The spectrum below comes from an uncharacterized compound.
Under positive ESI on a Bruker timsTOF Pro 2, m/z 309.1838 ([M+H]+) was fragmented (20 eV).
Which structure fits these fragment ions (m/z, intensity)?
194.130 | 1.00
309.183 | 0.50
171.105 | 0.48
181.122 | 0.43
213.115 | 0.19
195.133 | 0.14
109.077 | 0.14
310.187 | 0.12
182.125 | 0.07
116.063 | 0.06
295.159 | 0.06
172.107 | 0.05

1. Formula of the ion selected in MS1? C14H22FN6O+
2. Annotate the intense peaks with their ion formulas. 213.115 C9H14FN4O+; 194.130 C10H16N3O+; 171.105 C7H12FN4+
3. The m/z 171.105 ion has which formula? C7H12FN4+
4. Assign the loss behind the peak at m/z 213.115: C5H8N2
5. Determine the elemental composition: C14H21FN6O
6. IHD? 7
7. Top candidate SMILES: Cc1n[nH]c(C)c1C1COCCN1Cc1ncnn1CCF
